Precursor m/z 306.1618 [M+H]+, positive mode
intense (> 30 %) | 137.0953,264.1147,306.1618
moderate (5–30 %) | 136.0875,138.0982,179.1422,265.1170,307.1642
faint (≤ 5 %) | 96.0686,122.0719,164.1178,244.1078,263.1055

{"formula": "C16H20FN3O2", "neutral_losses": "C3H6 (propene) to 264.1147", "smiles": "CC(C)Oc1cc(F)ccc1OCc1nnc(C2CC2)n1C", "name": "3-cyclopropyl-5-{[4-fluoro-2-(propan-2-yloxy)phenoxy]methyl}-4-methyl-4H-1,2,4-triazole", "instrument": "Bruker timsTOF Pro 2", "collision_energy": "20 eV", "ccs": "172.2"}
